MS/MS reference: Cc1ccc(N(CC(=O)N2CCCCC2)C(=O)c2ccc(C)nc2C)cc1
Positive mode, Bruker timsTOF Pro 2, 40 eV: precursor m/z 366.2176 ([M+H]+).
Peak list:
(134.0608,100) [C8H8NO+] (106.0661,40) [C7H8N+] (120.0816,5) [C8H10N+] (79.0558,3) [C6H7+] (77.0401,2) [C6H5+]
